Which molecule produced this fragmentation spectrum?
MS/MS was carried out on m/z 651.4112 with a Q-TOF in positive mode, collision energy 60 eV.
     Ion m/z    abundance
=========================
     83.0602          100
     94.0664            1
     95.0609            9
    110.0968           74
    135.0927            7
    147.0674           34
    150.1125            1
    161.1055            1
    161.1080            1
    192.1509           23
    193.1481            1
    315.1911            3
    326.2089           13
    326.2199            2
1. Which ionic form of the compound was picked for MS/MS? [2M+H]+
2. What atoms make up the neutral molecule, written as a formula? C17H23N7
3. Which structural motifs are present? tertiary amine; aniline nitrogen; nitrile; piperidine; imidazole
4. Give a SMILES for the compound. CN(CC1CCCN(C)C1c1cncn1C)c1cnc(C#N)cn1
